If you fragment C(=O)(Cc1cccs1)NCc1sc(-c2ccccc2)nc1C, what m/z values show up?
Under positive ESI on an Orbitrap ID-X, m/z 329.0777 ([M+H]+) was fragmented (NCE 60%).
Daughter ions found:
large: m/z 85.0106 121.0106 188.0529
medium: m/z 44.9794 68.0494 97.0106 102.0372 104.0494 176.0530 189.0607 231.0590
small: m/z 73.0106
